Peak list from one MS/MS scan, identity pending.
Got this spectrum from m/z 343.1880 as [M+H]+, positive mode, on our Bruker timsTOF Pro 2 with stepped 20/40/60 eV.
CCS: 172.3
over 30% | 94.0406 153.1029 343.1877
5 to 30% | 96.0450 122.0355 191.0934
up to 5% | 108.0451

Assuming [M+H]+, subtracting the adduct gives 343.1880 - 1.0073 = 342.1807 Da for the neutral.
How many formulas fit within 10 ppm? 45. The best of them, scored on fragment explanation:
C17H22N6O2 +0.9 ppm, 100%
C14H23FN6O3 -2.5 ppm, 100%
C15H27N4O3P -4.0 ppm, 100%
C16H26N2O6 +4.8 ppm, 100%
Explained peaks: C17H22N6O2 ties C16H26N2O6. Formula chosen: C17H22N6O2 (+0.9 ppm, RDBE 10).
My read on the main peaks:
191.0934 C9H11N4O+, loss of C8H12N2O
153.1029 C8H13N2O+, loss of C9H10N4O
122.0355 C5H4N3O+, loss of C12H19N3O
96.0450 C5H6NO+, loss of C12H17N5O
94.0406 C4H4N3+, loss of C13H19N3O2
Give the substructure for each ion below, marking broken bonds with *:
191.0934 *C1CCN(C(=O)c2nccnc2N)C1
153.1029 *Oc1ccnc(CN(C)C)c1
122.0355 *C(=O)c1nccnc1N
96.0450 *C(=O)N1CCC(*)C1
Assigned: 3-[3-({2-[(dimethylamino)methyl]pyridin-4-yl}oxy)pyrrolidine-1-carbonyl]pyrazin-2-amine / C17H22N6O2 / CN(C)Cc1cc(OC2CCN(C(=O)c3nccnc3N)C2)ccn1
